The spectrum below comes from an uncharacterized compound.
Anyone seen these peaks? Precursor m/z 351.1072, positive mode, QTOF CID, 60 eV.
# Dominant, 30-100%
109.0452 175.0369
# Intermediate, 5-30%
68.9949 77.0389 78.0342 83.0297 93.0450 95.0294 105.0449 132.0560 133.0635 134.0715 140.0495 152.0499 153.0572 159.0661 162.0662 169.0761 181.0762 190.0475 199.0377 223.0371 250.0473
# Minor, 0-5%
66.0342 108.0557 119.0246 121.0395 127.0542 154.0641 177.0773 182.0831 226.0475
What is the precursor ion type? [M+H]+
Chemical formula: C16H13F3N4O2
What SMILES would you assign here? Cc1nnc2ccc(C(=O)NCc3ccc(OC(F)(F)F)cc3)cn12
